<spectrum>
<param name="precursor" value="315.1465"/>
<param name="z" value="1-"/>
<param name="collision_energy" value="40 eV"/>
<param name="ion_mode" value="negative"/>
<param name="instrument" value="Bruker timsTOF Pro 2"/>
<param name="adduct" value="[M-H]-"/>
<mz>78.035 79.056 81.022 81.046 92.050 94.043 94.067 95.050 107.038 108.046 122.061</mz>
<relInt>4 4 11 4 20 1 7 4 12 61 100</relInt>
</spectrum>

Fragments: 122.061 C7H8NO-, 108.046 C6H6NO-, 94.067 C6H8N-, 92.050 C6H6N-, 81.046 C4H5N2-, 78.035 C5H4N-
Formula: C16H20N4O3
Smiles: N(C(=O)Cn1cccc(C)c1=O)C1CCOC1c1ccnn1C
